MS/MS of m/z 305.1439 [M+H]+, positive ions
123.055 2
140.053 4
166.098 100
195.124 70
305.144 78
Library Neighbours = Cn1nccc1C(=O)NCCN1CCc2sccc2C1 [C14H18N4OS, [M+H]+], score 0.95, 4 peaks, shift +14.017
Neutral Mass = 304.1358
Formula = C15H20N4OS
Precursor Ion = C15H21N4OS+
Fragments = 195.124 C9H15N4O+, 166.098 C8H12N3O+, 140.053 C7H10NS+
Rdbe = 8
Smiles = Cc1cc(C(=O)NCCN2CCc3sccc3C2)n(C)n1
Instrument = Bruker timsTOF Pro 2
Collision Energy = 20 eV
Ccs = 175.0
